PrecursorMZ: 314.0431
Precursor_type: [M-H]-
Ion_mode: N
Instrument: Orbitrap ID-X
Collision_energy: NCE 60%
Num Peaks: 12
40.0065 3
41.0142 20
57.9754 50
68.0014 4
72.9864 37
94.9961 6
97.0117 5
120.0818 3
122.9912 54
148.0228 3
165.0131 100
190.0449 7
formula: C15H13N3OS2
smiles: O=C(Cc1cccs1)Nc1nnc(Cc2ccccc2)s1
